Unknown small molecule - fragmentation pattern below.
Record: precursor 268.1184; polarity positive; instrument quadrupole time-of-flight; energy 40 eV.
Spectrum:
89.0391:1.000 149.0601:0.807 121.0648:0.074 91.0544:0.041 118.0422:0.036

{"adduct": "[M+H]+", "precursor_ion": "C13H18NO5+", "fragments": "149.0601 C9H9O2+; 121.0648 C8H9O+; 118.0422 C8H6O+; 91.0544 C7H7+; 89.0391 C7H5+", "formula": "C13H17NO5", "groups": "carboxylic acid, amide, alcohol, methoxy, benzene ring", "smiles": "COCc1ccc(C(=O)NCC(C)(O)C(=O)O)cc1"}
